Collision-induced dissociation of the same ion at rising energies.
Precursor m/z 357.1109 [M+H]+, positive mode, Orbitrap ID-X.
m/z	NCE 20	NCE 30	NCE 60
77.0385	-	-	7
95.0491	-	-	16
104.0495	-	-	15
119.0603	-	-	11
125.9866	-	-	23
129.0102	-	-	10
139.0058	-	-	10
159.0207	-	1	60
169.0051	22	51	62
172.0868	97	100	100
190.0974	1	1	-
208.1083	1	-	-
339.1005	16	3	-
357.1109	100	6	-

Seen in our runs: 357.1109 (C18H18ClN4O2+) tops the low-energy scan, 172.0868 (C10H10N3+) tops the high-energy scan.
{"fragments": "339.1005 C18H16ClN4O+; 172.0868 C10H10N3+; 169.0051 C8H6ClO2+; 129.0102 C6H6ClO+; 125.9866 C6H3ClO+; 104.0495 C7H6N+", "formula": "C18H17ClN4O2", "smiles": "N(CCc1nc(-c2ccccc2)n[nH]1)C(=O)c1cc(Cl)cc(OC)c1"}
